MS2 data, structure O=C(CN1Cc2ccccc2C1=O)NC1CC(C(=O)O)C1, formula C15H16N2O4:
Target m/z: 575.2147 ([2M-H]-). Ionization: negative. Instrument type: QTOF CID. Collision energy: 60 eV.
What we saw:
71.0123;2,114.0550;100,131.0402;3,132.0465;3,144.0468;8,146.0603;24,172.0390;5,189.0676;15,243.1123;7,287.1027;95
